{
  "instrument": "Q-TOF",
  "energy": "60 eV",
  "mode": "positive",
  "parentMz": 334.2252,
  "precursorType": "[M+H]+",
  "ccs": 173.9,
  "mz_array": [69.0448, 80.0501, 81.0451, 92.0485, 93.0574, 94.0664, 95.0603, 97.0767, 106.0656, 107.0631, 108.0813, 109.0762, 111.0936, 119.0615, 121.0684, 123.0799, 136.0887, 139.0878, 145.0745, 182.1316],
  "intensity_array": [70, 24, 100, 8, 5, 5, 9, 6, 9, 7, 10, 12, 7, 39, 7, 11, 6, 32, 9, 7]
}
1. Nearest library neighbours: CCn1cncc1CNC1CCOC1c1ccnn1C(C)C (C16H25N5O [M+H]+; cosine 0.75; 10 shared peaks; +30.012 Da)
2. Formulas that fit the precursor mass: C17H27N5O2 (+4.3 ppm), C14H28F5N3 (-7.2 ppm), C22H27N3 (-7.7 ppm), C12H27F4N5O (+8.3 ppm), C16H31NO6 (+8.4 ppm); 13 CHNOPSFCl formulas within 10 ppm
3. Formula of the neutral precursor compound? C17H27N5O2
4. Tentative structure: COCCn1cc(C2OCCC2NCc2cncn2C(C)C)cn1
